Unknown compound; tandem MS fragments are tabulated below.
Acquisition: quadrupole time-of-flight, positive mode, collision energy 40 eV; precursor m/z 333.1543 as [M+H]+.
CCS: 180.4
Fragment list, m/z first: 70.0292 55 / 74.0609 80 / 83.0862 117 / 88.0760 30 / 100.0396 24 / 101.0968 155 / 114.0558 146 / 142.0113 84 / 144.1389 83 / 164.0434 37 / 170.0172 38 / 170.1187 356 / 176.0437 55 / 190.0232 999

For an [M+H]+ ion, the uncharged species has mass 333.1543 - 1.0073 = 332.1470 Da.
Taking C14H19F3N4O2 from the 50 candidates at 10 ppm (+3.0 ppm error, RDBE 6).
Annotated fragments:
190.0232 C6H3F3N3O+, loss of C8H17NO
170.1187 C9H16NO2+, loss of C5H4F3N3
144.1389 C8H18NO+, loss of C6H2F3N3O
114.0558 C5H8NO2+, loss of C9H12F3N3
101.0968 C6H13O+, loss of C8H7F3N4O
83.0862 C6H11+, loss of C8H9F3N4O2
74.0609 C3H8NO+, loss of C11H12F3N3O
Taken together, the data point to 2-tert-butyl-N-[6-(trifluoromethyl)pyridazin-3-yl]morpholine-4-carboxamide (C14H19F3N4O2; CC(C)(C)C1CN(C(=O)Nc2ccc(C(F)(F)F)nn2)CCO1).
